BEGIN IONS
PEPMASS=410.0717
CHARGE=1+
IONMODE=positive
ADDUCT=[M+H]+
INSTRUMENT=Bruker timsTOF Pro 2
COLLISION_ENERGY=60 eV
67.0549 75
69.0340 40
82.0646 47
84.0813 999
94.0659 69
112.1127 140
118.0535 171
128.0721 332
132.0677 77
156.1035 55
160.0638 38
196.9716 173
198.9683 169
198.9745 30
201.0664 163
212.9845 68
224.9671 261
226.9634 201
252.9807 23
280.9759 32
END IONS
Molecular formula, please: C17H20BrN3O4
What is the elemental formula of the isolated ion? C17H21BrN3O4+
Which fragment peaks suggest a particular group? 84.0813 = tetrahydropyridinium (piperidine type)
Chemical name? ethyl 3-(6-bromo-3-oxo-1,2,3,4-tetrahydroquinoxaline-1-carbonyl)piperidine-1-carboxylate
Which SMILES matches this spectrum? CCOC(=O)N1CCCC(C(=O)N2CC(=O)Nc3cc(Br)ccc32)C1
